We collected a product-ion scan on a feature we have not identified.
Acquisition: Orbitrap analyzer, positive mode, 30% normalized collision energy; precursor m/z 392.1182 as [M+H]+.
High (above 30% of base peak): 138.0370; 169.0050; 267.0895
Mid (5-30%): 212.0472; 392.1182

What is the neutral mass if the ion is [M+H]+? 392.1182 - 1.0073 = 391.1109 Da.
Elemental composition C19H22ClN3O2S (-3.1 ppm, RDBE 10), picked from 73 formulas within 5 ppm.
Interpretation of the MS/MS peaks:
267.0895 C13H16ClN2O2+, loss of C6H7NS
212.0472 C10H11ClNO2+, loss of C9H12N2S
169.0050 C8H6ClO2+, loss of C11H17N3S
138.0370 C7H8NS+, loss of C12H15ClN2O2
The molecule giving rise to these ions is COc1ccc(Cl)cc1C(=O)N1CCN(Cc2nc(C3CC3)cs2)CC1 (C19H22ClN3O2S).
